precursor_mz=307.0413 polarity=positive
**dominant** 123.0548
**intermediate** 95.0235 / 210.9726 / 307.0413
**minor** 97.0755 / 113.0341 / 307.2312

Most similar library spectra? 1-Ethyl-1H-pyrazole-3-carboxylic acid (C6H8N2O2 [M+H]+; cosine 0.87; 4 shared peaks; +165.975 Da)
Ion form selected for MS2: [M+H]+
Elemental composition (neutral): C13H11ClN4OS
Fragment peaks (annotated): 210.9726 C8H4ClN2OS+; 123.0548 C6H7N2O+; 97.0755 C5H9N2+; 95.0235 C4H3N2O+
Please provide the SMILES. CCn1nccc1C(=O)Nc1nc2c(Cl)cccc2s1
Instrument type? Orbitrap ID-X
Which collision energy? NCE 30%
